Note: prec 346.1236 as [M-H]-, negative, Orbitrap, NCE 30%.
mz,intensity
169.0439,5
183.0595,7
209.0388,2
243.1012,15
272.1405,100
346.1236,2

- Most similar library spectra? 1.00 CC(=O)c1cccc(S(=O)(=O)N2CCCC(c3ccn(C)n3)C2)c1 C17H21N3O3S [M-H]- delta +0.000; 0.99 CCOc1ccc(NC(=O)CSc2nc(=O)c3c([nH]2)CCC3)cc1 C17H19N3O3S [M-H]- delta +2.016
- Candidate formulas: C9H23ClFN7O2S (+0.7 ppm), C17H21N3O3S (+1.5 ppm), C14H20ClF2N5O (-4.5 ppm); 35 CHNOPSFCl formulas within 5 ppm
- what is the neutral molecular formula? C17H21N3O3S
- Inferred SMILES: CCCc1cc(=O)nc(SCC(=O)Nc2ccc(OCC)cc2)[nH]1
